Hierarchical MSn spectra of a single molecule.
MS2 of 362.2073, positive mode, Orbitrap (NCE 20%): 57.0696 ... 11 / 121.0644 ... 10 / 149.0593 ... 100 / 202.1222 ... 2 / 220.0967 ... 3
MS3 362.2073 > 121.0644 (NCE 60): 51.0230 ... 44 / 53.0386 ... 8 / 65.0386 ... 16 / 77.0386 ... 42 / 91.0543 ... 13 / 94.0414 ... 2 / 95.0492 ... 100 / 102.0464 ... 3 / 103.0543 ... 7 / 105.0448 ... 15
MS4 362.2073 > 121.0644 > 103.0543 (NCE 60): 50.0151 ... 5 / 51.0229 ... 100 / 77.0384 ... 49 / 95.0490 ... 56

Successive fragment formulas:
C19H28N3O4+ -(C11H19N3O3)-> C8H9O+ -(H2O)-> C8H7+
ADDUCT	[M+H]+
FORMULA	C19H27N3O4
SMILES	CCOc1ccccc1C(=O)N(C)Cc1nc(C(C)OCC(C)C)no1
